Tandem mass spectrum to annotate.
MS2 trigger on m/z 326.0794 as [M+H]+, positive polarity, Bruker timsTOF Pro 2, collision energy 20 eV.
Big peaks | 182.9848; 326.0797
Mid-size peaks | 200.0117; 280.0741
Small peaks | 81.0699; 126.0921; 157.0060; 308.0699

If [M+H]+ is correct, the neutral compound is 326.0794 - 1.0073 = 325.0721 Da.
Mass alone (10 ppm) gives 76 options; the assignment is C15H16ClNO5, error +1.3 ppm, RDBE 8.
Taking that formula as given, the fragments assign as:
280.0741 C14H15ClNO3+, loss of formic acid (or H2O + CO) (CH2O2)
200.0117 C8H7ClNO3+, loss of C7H10O2
182.9848 C8H4ClO3+, loss of C7H13NO2
126.0921 C7H12NO+, loss of C8H5ClO4
Fragments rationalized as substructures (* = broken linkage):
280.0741 *C1CCC(NC(=O)c2cc(Cl)c3c(c2)OCO3)CC1
200.0117 *NC(=O)c1cc(Cl)c2c(c1)OCO2
182.9848 *C(=O)c1cc(Cl)c2c(c1)OCO2
The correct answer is 4-(7-chloro-1,3-dioxaindane-5-amido)cyclohexane-1-carboxylic acid, C15H16ClNO5, SMILES O=C(NC1CCC(C(=O)O)CC1)c1cc(Cl)c2c(c1)OCO2.
